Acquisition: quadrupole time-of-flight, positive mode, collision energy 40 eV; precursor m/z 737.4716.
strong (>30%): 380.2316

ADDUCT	[2M+Na]+
FORMULA	C21H31N3O2
